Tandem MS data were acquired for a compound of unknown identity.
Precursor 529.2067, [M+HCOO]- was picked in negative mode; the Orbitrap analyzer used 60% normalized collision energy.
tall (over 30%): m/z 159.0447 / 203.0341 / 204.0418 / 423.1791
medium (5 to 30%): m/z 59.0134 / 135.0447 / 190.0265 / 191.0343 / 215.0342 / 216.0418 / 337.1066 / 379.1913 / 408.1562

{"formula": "C27H32O8", "smiles": "CC(=O)OC1c2c3c(cc(O)c2C(=O)OC1C)OC1(C)C(O)CC2C(C)(C)C(=O)C=CC2(C)C1C3", "name": "Chrodrimanin B"}
